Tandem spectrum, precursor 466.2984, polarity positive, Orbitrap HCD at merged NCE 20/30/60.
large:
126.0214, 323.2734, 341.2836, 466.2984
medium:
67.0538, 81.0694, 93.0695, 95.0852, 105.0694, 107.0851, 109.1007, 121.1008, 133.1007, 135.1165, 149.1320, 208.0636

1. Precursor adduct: [M+H-H2O]+
2. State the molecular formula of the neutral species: C26H45NO5S
3. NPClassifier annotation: Terpenoids; Steroids; Cholane steroids
4. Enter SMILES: CC(CCC(=O)NCCS(=O)(=O)O)C1CCC2C3CCC4CC(O)CCC4(C)C3CCC12C
5. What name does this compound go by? Taurolithocholic acid
6. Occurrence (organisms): Homo sapiens
